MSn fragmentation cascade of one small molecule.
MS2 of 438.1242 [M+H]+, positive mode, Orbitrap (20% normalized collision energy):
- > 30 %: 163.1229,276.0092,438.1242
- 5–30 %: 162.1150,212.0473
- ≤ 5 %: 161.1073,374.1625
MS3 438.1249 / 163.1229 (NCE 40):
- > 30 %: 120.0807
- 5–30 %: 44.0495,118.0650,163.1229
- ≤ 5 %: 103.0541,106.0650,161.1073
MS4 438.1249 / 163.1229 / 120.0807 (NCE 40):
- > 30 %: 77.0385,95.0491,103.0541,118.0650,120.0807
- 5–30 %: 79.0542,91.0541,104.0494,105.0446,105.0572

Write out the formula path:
C20H25ClN3O4S+, minus C10H10ClNO4S gives C10H15N2+, minus C2H5N gives C8H10N+
Based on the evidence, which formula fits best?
C20H24ClN3O4S
2D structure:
O=C(COc1ccc(Cl)cc1)NCCS(=O)(=O)N1CCN(c2ccccc2)CC1
